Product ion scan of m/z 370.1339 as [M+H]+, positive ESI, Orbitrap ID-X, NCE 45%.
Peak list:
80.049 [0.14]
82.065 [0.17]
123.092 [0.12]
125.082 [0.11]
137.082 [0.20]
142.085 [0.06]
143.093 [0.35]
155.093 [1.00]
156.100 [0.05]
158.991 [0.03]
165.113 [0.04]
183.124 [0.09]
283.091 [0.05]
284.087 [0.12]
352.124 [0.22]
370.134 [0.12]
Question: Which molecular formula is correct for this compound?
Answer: C15H20FN5O3S
Question: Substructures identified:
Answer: alcohol, aniline nitrogen, sulfonamide, benzene ring, piperazine, aryl fluoride
Question: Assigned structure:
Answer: C1CN(c2nnc(C(C)O)n2C)CCN1S(=O)(=O)c1ccc(F)cc1
